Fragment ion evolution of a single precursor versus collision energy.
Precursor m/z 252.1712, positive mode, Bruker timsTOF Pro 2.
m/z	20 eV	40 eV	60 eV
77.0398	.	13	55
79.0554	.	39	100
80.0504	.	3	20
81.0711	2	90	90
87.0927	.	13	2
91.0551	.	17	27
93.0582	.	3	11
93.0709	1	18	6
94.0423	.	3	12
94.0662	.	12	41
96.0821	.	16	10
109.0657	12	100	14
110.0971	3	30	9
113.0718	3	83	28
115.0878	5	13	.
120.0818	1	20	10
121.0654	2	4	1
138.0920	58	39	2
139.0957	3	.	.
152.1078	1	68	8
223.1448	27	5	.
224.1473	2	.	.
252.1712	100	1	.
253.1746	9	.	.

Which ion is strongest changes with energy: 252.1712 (C13H22N3O2+) at the low end, 79.0554 (C6H7+) at the high end.
{"adduct": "[M+H]+", "formula": "C13H21N3O2", "name": "4-{6-azaspiro[2.5]octane-1-carbonyl}-3-methylpiperazin-2-one", "smiles": "CC1C(=O)NCCN1C(=O)C1CC12CCNCC2"}
